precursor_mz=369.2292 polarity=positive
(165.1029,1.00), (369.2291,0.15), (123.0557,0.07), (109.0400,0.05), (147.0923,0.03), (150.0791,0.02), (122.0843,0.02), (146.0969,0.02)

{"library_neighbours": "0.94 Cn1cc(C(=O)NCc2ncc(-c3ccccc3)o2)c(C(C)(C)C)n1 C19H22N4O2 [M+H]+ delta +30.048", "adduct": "[M+H]+", "formula": "C21H28N4O2", "fragments": "165.1029 C9H13N2O+; 123.0557 C6H7N2O+; 109.0400 C5H5N2O+", "smiles": "C1CCC(N(C)C(=O)c2cn(C)nc2C(C)(C)C)C(=O)N1c1ccccc1", "name": "3-tert-butyl-N,1-dimethyl-N-(2-oxo-1-phenylpiperidin-3-yl)-1H-pyrazole-4-carboxamide", "instrument": "Bruker timsTOF Pro 2", "collision_energy": "stepped 20/40/60 eV", "ccs": "196.0"}
